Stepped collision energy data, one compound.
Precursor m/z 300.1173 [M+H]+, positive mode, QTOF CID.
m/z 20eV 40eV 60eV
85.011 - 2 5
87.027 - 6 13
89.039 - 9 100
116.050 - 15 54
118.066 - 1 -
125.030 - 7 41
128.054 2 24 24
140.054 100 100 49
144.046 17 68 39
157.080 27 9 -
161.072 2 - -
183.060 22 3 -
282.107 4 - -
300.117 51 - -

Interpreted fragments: 183.060 C8H11N2OS+; 157.080 C7H13N2S+; 144.046 C9H6NO+; 140.054 C7H10NS+; 128.054 C6H10NS+; 125.030 C6H7NS+; 116.050 C8H6N+. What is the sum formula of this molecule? C16H17N3OS. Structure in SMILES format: CCc1cnc(CCNC(=O)c2cc3ccccc3[nH]2)s1.
